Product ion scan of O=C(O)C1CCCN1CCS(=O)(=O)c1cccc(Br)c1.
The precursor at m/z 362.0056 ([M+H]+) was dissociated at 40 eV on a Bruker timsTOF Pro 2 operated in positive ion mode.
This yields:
peak | m/z | 相対強度 | 帰属
:--- | :--- | :--- | :---
1 | 96.081 | 1.00 | C6H10N+
2 | 316.003 | 0.73 | C12H15BrNO2S+
3 | 97.089 | 0.54 | C6H11N+
4 | 128.071 | 0.12 | C6H10NO2+
5 | 82.065 | 0.09 | C5H8N+
6 | 112.074 | 0.07 | 
Collision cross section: 172.3
